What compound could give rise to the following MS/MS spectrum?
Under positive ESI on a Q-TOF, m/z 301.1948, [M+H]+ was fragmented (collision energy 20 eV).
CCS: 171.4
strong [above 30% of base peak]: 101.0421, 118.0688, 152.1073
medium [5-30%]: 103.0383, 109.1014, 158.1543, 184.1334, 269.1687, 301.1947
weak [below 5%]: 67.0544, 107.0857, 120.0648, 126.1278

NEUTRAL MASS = 300.1871
PRECURSOR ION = C15H29N2O2S+
FRAGMENTS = 269.1687 C14H25N2OS+, 184.1334 C10H18NO2+, 158.1543 C9H20NO+, 152.1073 C9H14NO+, 118.0688 C5H12NS+, 109.1014 C8H13+, 101.0421 C5H9S+
NEUTRAL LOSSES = CH4O (methanol) to 269.1687
FORMULA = C15H28N2O2S
RDBE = 3
GROUPS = methoxy; urea; thioether
SMILES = COCCC1(CNC(=O)NCC2CCCS2)CCCC1
